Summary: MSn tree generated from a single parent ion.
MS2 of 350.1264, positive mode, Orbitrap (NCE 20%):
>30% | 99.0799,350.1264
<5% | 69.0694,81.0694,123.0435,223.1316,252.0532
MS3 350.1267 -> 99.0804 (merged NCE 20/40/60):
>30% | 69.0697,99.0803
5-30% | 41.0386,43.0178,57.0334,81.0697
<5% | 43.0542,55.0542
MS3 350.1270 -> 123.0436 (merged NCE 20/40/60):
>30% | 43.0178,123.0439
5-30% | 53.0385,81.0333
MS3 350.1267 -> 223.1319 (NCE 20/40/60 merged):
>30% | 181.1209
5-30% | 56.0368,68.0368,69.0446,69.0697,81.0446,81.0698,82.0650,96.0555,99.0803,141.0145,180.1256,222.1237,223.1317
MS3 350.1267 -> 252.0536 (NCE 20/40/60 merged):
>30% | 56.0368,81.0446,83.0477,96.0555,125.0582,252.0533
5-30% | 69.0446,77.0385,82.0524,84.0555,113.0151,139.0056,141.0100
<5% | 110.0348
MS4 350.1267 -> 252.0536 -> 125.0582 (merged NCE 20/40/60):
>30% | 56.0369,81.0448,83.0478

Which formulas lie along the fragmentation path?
C17H21ClN3O3+ -(C11H10ClN3O2)-> C6H11O+
C17H21ClN3O3+ -(C6H10O)-> C11H11ClN3O2+ -(C6H4ClO)-> C5H7N3O+
What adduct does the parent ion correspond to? [M+H]+. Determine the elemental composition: C17H20ClN3O3. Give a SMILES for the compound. O=C(COc1ccc(Cl)cc1)Nc1cnn(CC2CCOCC2)c1.
